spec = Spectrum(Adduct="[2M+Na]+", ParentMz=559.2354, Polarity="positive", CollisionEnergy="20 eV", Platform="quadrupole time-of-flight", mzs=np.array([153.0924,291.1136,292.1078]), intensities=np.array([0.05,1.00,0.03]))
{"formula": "C13H17FN2O3", "groups": "amide, phenol, benzene ring, aryl fluoride", "smiles": "CCCNC(=O)CCNC(=O)c1c(O)cccc1F"}
